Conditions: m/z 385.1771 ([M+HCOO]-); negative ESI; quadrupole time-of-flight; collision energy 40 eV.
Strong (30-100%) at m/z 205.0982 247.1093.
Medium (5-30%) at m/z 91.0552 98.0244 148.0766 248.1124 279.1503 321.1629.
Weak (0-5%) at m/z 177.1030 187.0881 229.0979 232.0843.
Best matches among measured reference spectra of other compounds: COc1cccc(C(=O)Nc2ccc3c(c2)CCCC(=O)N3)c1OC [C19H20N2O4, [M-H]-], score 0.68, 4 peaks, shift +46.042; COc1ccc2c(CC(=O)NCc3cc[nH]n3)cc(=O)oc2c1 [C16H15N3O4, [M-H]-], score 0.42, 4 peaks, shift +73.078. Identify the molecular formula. C20H24N2O3. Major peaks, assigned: 321.1629 C20H21N2O2-; 279.1503 C18H19N2O-; 247.1093 C13H15N2O3-; 205.0982 C11H13N2O2-; 148.0766 C9H10NO-. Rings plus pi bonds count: 10. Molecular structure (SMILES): CC(=O)Nc1ccc(C)c(C(=O)NC(C)C(O)Cc2ccccc2)c1.
